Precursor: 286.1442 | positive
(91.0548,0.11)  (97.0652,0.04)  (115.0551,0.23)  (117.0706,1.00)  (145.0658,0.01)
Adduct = [M+H-NH3]+
Neutral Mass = 302.1630
Formula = C17H22N2O3
Fragments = 117.0706 C9H9+; 115.0551 C9H7+; 97.0652 C6H9O+; 91.0548 C7H7+
Smiles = NC(=O)C1(CNC(=O)C2(c3ccccc3)CC2)CCOCC1
Name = 4-{[(1-phenylcyclopropyl)formamido]methyl}oxane-4-carboxamide
Instrument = Bruker timsTOF Pro 2
Collision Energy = 40 eV
Ccs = 166.3
